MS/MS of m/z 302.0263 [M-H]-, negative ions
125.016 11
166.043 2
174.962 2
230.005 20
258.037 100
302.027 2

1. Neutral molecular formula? C12H14ClNO4S
2. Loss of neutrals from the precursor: CO2 (carbon dioxide) to 258.037
3. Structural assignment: CC1(NS(=O)(=O)c2cc(Cl)ccc2C(=O)O)CCC1
4. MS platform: Bruker timsTOF Pro 2
5. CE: 20/40/60 eV combined
6. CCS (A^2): 241.7
